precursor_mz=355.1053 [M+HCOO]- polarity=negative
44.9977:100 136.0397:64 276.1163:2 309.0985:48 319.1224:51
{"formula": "C16H14N4O3", "fragments": "309.0985 C16H13N4O3-, 44.9977 CHO2-", "smiles": "O=C(NCc1cnn2ccccc12)Nc1ccc2c(c1)OCO2", "instrument": "Orbitrap ID-X", "collision_energy": "20% (normalized)"}
